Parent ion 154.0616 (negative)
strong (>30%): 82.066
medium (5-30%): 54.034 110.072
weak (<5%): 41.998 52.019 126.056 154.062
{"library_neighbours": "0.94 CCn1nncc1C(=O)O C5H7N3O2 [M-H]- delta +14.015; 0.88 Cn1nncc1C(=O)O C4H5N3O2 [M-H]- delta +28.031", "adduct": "[M-H]-", "formula": "C6H9N3O2", "fragments": "110.072 C5H8N3-", "smiles": "CCn1nnc(C)c1C(=O)O", "instrument": "Orbitrap ID-X", "collision_energy": "NCE 20"}
